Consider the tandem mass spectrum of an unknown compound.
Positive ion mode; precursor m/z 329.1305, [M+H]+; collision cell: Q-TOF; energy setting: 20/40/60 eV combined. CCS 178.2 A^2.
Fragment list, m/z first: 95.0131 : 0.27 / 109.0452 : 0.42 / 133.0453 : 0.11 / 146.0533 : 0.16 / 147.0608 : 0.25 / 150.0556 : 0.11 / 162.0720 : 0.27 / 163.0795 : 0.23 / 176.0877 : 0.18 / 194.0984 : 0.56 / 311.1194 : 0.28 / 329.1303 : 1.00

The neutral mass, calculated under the [M+H]+ assumption, is 329.1305 - 1.0073 = 328.1232 Da.
Taking C18H17FN2O3 from the 61 candidates at 10 ppm (+2.8 ppm error, RDBE 11).
So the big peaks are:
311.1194 C18H16FN2O2+, loss of water (H2O)
194.0984 C11H13FNO+, loss of C7H5NO2
176.0877 C11H11FN+, loss of C7H7NO3
163.0795 C10H10FN+, loss of C8H8NO3
162.0720 C10H9FN+, loss of C8H9NO3
147.0608 C10H8F+, loss of C8H10N2O3
146.0533 C10H7F+, loss of C8H11N2O3
133.0453 C9H6F+, loss of C9H12N2O3
109.0452 C7H6F+, loss of C11H12N2O3; fluorobenzyl
Structure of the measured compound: 5-(3-fluorophenyl)-1-{[5-(furan-2-yl)-1,2-oxazol-3-yl]methyl}pyrrolidin-3-ol, C18H17FN2O3, C1(c2cccc(F)c2)CC(O)CN1Cc1cc(-c2ccco2)on1.
